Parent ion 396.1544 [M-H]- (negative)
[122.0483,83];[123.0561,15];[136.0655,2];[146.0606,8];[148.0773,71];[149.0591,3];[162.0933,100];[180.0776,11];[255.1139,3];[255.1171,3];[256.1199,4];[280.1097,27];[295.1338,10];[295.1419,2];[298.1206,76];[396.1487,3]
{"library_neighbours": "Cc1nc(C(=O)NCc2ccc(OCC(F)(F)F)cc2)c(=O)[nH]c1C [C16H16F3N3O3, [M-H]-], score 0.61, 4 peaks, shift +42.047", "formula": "C19H22F3N3O3", "smiles": "Cc1cc(CN(C)C(=O)c2nc(C)c(C)[nH]c2=O)cc(C)c1OCC(F)(F)F", "instrument": "Bruker timsTOF Pro 2", "collision_energy": "40 eV", "ccs": "198.0"}
